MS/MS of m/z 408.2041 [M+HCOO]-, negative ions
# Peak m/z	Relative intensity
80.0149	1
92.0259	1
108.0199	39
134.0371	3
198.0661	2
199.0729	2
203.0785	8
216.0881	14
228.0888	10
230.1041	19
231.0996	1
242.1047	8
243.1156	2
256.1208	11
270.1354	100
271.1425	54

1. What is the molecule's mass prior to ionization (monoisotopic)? 363.2059
2. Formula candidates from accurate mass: C21H25N5O (0.0 ppm), C13H26F5N5O (+0.4 ppm), C18H26FN5O2 (-3.2 ppm); 31 CHNOPSFCl formulas within 10 ppm
3. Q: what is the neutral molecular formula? C21H25N5O
4. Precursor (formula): C22H26N5O3-
5. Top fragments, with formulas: 270.1354 C14H16N5O-; 230.1041 C11H12N5O-; 108.0199 C4H2N3O-
6. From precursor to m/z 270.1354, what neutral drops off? C8H10O2
7. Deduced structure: Cn1cc(C(=O)Nc2cnn(Cc3ccccc3)c2)c(C2CCCCC2)n1
8. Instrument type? Bruker timsTOF Pro 2
9. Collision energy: 60 eV
10. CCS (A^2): 214.4
